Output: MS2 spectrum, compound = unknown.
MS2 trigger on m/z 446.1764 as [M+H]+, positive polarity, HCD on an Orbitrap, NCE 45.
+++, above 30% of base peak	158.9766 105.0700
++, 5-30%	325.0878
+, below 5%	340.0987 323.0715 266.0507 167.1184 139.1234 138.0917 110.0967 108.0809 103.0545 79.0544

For [M+H]+ the neutral molecule weighs 446.1764 - 1.0073 = 445.1691.
Candidates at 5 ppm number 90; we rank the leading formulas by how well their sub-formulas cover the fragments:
C18H26F2N5O4P +0.2 ppm, 100%
C24H29Cl2N3O +0.8 ppm, 100%
C23H29ClN3O2P +1.2 ppm, 100%
C20H30ClFN3O3P -1.4 ppm, 100%
Tie-break: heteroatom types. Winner C24H29Cl2N3O (+0.8 ppm, RDBE 11); runner-up C18H26F2N5O4P needs more element kinds.
The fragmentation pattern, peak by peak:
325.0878 C16H19Cl2N2O+, loss of C8H11N
158.9766 C7H5Cl2+, loss of C17H25N3O
138.0917 C8H12NO+, loss of C16H18Cl2N2
105.0700 C8H9+, loss of C16H21Cl2N3O
Likely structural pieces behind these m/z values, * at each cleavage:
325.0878 *C(=O)N1CCCC2(CCN(Cc3ccc(Cl)c(Cl)c3)C2)C1
158.9766 *Cc1ccc(Cl)c(Cl)c1
105.0700 *Cc1ccc(C)cc1
Likely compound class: Azaspirodecane derivatives
Note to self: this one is Cc1ccc(CNC(=O)N2CCCC3(CCN(Cc4ccc(Cl)c(Cl)c4)C3)C2)cc1, C24H29Cl2N3O.
